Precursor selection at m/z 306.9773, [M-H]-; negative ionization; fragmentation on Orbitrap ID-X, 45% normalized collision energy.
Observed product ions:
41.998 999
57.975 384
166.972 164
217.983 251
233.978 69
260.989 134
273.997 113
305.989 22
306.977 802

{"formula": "C13H9ClN2OS2", "groups": "thioether; benzene ring; thiophene; pyrimidine; aryl chloride", "smiles": "CSc1nc2scc(-c3ccc(Cl)cc3)c2c(=O)[nH]1"}
